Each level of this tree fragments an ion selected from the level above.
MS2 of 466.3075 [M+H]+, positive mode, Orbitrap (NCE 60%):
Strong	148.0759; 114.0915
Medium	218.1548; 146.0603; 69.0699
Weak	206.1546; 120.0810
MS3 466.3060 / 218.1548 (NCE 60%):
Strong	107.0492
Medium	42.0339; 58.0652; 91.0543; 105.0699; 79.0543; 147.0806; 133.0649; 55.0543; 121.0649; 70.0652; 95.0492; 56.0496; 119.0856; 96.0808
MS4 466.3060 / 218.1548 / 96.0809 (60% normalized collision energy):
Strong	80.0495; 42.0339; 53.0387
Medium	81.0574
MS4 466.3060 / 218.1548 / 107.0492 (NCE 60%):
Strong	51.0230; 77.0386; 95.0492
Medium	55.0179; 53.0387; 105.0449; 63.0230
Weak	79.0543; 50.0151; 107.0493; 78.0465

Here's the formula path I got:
C28H40N3O3+, minus C14H20N2O2 gives C14H20NO+, minus C8H10O gives C6H10N+
C28H40N3O3+, minus C14H20N2O2 gives C14H20NO+, minus C7H13N gives C7H7O+
Q: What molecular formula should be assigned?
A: C28H39N3O3
Q: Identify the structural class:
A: Piperidines / Phenylpiperidines
Q: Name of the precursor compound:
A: JDTic
Q: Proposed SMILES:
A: CC(C)C(CN1CCC(C)(c2cccc(O)c2)C(C)C1)NC(=O)C1Cc2ccc(O)cc2CN1
